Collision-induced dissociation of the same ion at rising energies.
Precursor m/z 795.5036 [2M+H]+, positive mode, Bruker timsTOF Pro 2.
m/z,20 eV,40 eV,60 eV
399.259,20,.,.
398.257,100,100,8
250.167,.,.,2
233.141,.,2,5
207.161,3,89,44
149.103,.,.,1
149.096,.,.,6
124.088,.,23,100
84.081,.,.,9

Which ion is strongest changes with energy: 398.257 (C22H32N5O2+) at the low end, 124.088 (C6H10N3+) at the high end.
1. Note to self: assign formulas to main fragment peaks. 398.257 C22H32N5O2+; 207.161 C11H19N4+; 124.088 C6H10N3+
2. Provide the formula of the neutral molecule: C22H31N5O2
3. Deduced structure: CCOc1cc(C)ccc1CNC(=O)N1CCCCC1c1nnc2n1CCCC2
4. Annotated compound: N-[(2-ethoxy-4-methylphenyl)methyl]-2-{5H,6H,7H,8H-[1,2,4]triazolo[4,3-a]pyridin-3-yl}piperidine-1-carboxamide
